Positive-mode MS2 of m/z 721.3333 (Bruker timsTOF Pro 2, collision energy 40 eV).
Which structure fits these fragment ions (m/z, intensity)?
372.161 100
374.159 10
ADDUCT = [2M+Na]+
FORMULA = C19H27NO3S
FRAGMENTS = 372.161 C19H27NNaO3S+
